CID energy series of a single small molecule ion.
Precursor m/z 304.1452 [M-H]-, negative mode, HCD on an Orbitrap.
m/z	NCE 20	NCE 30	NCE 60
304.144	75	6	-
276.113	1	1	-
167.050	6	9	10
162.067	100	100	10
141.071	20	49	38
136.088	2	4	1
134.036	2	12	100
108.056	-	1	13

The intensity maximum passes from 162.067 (C8H8N3O-) at low energy to 134.036 (C6H4N3O-) at high energy.
fragments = 167.050 C12H7O-; 162.067 C8H8N3O-; 141.071 C11H9-; 134.036 C6H4N3O-; 108.056 C5H6N3-
formula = C19H19N3O
smiles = O=C(Cc1ccc2ccccc2c1)Nc1cc(C2CCC2)[nH]n1
name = CDK5 inhibitor 20-223
